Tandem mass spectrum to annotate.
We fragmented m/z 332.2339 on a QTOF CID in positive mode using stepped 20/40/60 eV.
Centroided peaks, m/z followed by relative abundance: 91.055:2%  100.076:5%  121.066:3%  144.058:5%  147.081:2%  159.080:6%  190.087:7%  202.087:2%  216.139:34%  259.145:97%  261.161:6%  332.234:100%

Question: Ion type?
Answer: [M+H]+
Question: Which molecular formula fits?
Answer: C19H29N3O2
Question: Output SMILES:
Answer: COc1cccc(C2C(NC(=O)N(C)C(C)C)CCN2C2CC2)c1
